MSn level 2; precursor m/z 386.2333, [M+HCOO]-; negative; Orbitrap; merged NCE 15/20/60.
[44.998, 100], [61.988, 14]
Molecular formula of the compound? C22H31NO2
Annotated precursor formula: C23H32NO4-
Groups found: alcohol; secondary amine; benzene ring
Tentative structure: c1ccccc1C(O)C(CCC)NC(CCC)C(O)c1ccccc1
